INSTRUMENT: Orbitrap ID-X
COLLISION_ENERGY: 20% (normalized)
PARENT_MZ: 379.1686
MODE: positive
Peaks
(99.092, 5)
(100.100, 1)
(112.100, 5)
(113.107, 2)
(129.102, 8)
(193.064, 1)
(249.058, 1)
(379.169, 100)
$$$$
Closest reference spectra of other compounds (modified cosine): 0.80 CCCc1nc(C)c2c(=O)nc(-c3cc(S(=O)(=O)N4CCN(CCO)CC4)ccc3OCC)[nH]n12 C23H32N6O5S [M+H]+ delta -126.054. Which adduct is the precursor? [M+H]+. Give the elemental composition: C19H26N2O4S. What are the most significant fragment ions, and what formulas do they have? 129.102 C6H13N2O+; 112.100 C6H12N2+; 99.092 C5H11N2+. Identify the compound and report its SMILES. CCCOc1ccc2cc(S(=O)(=O)N3CCN(CCO)CC3)ccc2c1.
